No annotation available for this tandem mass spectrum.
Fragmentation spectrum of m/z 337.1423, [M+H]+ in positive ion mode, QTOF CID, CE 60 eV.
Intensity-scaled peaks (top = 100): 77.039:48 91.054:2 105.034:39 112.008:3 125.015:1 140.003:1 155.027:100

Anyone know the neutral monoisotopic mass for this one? 336.1353. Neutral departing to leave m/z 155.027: C8H14N4O. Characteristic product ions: 91.054 = benzyl/tropylium; 77.039 = phenyl. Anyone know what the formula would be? C16H21ClN4O2. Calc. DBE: 8. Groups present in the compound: methoxy; tertiary amine; benzene ring; piperazine; aryl chloride. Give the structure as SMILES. n1c(C)noc1C1CN(Cc2ccc(OC)c(Cl)c2)CCN1C. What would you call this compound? 4-[(3-chloro-4-methoxyphenyl)methyl]-1-methyl-2-(3-methyl-1,2,4-oxadiazol-5-yl)piperazine.
